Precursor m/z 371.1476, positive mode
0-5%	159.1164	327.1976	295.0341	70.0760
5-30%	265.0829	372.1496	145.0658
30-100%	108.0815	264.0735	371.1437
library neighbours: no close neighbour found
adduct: [M+Na]+
neutral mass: 348.1586
formula: C20H20N4O2
fragments: 265.0829 C13H12N3NaO2+, 264.0735 C13H11N3NaO2+, 108.0815 C7H10N+
groups: amide, benzene ring, pyridine
name: N-(3-{[(1,5-dimethyl-1H-pyrrol-2-yl)methyl]carbamoyl}phenyl)pyridine-3-carboxamide
smiles: Cc1ccc(CNC(=O)c2cccc(NC(=O)c3cccnc3)c2)n1C
instrument: Bruker timsTOF Pro 2
collision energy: 20/40/60 eV combined
ccs: 201.9
